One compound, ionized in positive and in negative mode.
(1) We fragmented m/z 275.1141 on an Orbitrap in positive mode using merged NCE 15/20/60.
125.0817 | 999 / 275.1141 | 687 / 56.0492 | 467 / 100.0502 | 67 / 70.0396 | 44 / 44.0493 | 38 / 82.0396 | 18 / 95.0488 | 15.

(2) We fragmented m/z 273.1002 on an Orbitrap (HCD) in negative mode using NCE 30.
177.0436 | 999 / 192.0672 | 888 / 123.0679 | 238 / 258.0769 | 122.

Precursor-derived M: 274.1068 from 275.1141 as [M+H]+; 274.1075 from 273.1002 as [M-H]-.
FORMULA: C13H14N4O3
FRAGMENTS: from the [M+H]+ precursor, 125.0817 C5H9N4+, 70.0396 C2H4N3+, 56.0492 C3H6N+, 44.0493 C2H6N+
SMILES: COc1ccc(O)c(C(=O)N2CCn3cnnc3C2)c1
